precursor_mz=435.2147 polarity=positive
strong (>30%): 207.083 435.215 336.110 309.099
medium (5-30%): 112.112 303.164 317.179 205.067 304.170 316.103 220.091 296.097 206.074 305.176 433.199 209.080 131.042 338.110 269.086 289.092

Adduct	[M+H]+
Formula	C21H28F2N6S
Fragments	336.110 C15H16F2N5S+; 303.164 C16H23N4S+; 112.112 C7H14N+
Smiles	Cc1sc2nc(CN3CCC(C)CC3)nc(N(C)Cc3nccn3C(F)F)c2c1C
Instrument	Bruker timsTOF Pro 2
Collision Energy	40 eV
Ccs	197.4
